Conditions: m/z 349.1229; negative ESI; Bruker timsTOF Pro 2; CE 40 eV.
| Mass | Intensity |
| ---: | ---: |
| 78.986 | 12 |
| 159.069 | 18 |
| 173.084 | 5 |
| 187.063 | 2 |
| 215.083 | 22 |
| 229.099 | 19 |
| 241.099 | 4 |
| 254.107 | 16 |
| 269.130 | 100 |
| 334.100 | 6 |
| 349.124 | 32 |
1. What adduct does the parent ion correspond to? [M-H]-
2. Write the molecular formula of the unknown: C17H22N2O4S
3. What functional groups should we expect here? amide, lactam, benzene ring, piperidine
4. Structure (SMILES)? CC1(C)C(=O)Nc2ccc(C(=O)N3CCCC(S(C)(=O)=O)C3)cc21
